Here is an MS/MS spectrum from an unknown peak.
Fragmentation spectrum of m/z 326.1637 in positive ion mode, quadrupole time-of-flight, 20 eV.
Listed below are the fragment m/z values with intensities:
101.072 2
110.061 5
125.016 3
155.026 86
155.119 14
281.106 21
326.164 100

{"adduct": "[M+H]+", "precursor_ion": "C16H25ClN3O2+", "neutral_losses": "C2H7N (dimethylamine or ethylamine) to 281.106", "formula": "C16H24ClN3O2", "rdbe": "6", "groups": "methoxy; secondary amine; urea; benzene ring; piperidine; aryl chloride", "name": "4-{[(2-chloro-6-methoxyphenyl)methyl]amino}-N,N-dimethylpiperidine-1-carboxamide", "smiles": "C1(NCc2c(Cl)cccc2OC)CCN(C(=O)N(C)C)CC1"}
